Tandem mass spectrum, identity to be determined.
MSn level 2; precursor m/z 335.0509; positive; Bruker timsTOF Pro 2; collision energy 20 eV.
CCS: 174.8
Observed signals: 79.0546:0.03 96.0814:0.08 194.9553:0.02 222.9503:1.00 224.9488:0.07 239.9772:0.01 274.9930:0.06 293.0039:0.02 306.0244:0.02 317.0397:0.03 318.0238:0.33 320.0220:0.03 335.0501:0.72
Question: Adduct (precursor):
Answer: [M+H]+
Question: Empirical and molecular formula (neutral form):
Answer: C14H15BrN4O
Question: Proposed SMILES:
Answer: NC12CCC1CN(C(=O)c1ccc3c(Br)cnn3c1)C2
Question: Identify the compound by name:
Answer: rac-(1R,5S)-3-{3-bromopyrazolo[1,5-a]pyridine-6-carbonyl}-3-azabicyclo[3.2.0]heptan-1-amine
